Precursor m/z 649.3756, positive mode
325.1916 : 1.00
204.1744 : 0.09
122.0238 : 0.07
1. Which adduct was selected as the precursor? [2M+H]+
2. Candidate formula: C20H24N2O2
3. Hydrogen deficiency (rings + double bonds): 10
4. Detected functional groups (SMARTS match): amide, benzene ring, pyridine, piperidine
5. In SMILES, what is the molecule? Cc1ccc(CCC2CCN(C(=O)c3ccc(O)nc3)CC2)cc1
6. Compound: 5-{4-[2-(4-methylphenyl)ethyl]piperidine-1-carbonyl}pyridin-2-ol
7. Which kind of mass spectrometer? Bruker timsTOF Pro 2
8. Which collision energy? 20/40/60 eV combined
9. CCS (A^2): 280.0
